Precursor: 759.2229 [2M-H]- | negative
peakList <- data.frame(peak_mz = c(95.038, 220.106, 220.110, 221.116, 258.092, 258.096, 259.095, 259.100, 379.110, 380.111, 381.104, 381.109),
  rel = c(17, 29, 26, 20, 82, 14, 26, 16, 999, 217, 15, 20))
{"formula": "C16H20N4O5S", "precursor_ion": "C32H39N8O10S2-", "fragments": "258.092 C10H16N3O3S-", "smiles": "Cc1noc(C)c1S(=O)(=O)N1CCCN(C(=O)c2ccc(O)nc2)CC1", "instrument": "Bruker timsTOF Pro 2", "collision_energy": "20/40/60 eV combined", "ccs": "269.8"}
